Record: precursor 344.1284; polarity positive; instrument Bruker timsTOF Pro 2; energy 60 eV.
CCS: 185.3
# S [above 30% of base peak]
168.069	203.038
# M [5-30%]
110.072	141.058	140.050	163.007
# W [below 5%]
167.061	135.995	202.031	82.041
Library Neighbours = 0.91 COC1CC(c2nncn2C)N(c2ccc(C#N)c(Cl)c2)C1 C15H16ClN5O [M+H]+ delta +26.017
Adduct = [M+H]+
Neutral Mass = 343.1200
Formula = C17H18ClN5O
Fragments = 203.038 C11H8ClN2+; 168.069 C11H8N2+; 167.061 C11H7N2+; 163.007 C8H4ClN2+; 110.072 C5H8N3+
Smiles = n1nc(C2CC(OC)CN2c2ccc(C#N)c(Cl)c2)n2c1CCC2
